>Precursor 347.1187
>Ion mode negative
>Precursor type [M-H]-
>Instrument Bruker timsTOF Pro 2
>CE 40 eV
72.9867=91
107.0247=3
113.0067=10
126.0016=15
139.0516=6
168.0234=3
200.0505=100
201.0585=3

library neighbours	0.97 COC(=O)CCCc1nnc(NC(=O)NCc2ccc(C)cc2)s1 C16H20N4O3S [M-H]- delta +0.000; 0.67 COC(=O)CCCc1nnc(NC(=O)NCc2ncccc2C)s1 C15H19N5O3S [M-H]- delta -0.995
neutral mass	348.1256
formula	C16H20N4O3S
smiles	COC(=O)CCCc1nnc(NC(=O)NC(C)c2ccccc2)s1
